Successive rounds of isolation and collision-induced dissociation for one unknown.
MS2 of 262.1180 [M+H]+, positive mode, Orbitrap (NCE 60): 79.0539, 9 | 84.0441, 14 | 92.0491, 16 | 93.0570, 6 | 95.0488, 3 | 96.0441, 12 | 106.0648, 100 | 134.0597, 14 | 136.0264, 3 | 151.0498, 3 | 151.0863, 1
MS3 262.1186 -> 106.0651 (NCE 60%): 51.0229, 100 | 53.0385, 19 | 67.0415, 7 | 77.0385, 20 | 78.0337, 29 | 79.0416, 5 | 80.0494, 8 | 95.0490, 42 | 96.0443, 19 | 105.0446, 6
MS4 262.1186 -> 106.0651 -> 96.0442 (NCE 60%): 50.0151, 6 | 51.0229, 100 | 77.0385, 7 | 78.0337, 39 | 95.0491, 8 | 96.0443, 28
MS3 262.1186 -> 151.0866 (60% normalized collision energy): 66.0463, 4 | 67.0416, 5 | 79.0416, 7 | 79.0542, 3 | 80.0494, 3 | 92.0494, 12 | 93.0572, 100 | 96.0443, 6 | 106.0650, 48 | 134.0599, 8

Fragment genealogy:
C13H16N3O3+ -(C6H8N2O3)-> C7H8N+
C13H16N3O3+ -(C5H5NO2)-> C8H11N2O+
{"formula": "C13H15N3O3", "smiles": "O=C1CCC(NC(=O)CCc2cccnc2)C(=O)N1"}
